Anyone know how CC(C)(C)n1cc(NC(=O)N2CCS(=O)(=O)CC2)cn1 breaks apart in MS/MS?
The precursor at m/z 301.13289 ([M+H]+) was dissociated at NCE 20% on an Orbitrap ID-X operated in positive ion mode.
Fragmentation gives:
S [> 30 %]: m/z 136.04263 [C4H10NO2S+], 245.07024 [C8H13N4O3S+]
M [5–30 %]: m/z 110.03484 [C4H4N3O+], 301.13293 [C12H21N4O3S+]
W [≤ 5 %]: m/z 57.06986 [C4H9+]
